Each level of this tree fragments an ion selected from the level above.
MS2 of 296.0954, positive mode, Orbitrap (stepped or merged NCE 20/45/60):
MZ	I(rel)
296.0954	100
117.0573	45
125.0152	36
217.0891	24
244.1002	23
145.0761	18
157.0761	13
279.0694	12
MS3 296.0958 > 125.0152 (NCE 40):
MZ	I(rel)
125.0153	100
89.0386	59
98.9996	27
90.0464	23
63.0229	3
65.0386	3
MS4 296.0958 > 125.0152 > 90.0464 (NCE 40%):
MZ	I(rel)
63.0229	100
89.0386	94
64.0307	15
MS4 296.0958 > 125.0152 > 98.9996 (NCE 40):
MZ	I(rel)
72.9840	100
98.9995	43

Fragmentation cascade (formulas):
C17H15ClN3+ -(C10H9N3)-> C7H6Cl+ -(Cl)-> C7H6+
C17H15ClN3+ -(C10H9N3)-> C7H6Cl+ -(C2H2)-> C5H4Cl+
{"adduct": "[M+H-H2O]+", "formula": "C17H16ClN3O", "class": "Benzene and substituted derivatives / Diphenylmethanes", "smiles": "c1cc(-c2cn[nH]c2)ccc1C(O)(CN)c1ccc(Cl)cc1"}
